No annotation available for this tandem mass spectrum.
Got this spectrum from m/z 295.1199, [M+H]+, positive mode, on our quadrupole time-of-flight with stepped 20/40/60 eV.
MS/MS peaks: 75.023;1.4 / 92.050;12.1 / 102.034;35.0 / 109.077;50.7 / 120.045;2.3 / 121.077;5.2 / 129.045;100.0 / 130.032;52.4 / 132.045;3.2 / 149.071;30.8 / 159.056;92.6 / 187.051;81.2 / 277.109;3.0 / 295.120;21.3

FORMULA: C16H14N4O2
SMILES: Cc1cccc(NC(=O)Cn2c(=O)cnc3ccccc32)n1
NAME: N-(6-methylpyridin-2-yl)-2-(2-oxo-1,2-dihydroquinoxalin-1-yl)acetamide
